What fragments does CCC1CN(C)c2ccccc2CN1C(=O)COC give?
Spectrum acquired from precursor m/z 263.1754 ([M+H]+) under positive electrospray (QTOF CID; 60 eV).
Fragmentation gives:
Intense (30-100%): 91.0553 [C7H7+], 144.0815 [C10H10N+], 158.0973 [C11H12N+]
Moderate (5-30%): 77.0402 [C6H5+], 103.0554 [C8H7+], 105.0707 [C8H9+], 106.0666 [C7H8N+], 115.0553 [C9H7+], 117.0582 [C8H7N+], 118.0664 [C8H8N+], 120.0817 [C8H10N+], 130.0659 [C9H8N+], 131.0607 [C8H7N2+], 131.0737 [C9H9N+], 132.0820 [C9H10N+], 134.0977 [C9H12N+], 143.0740 [C10H9N+]
Faint (0-5%): 128.0505 [C9H6N+], 146.0963 [C10H12N+], 157.0897 [C11H11N+]
CCS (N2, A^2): 158.0
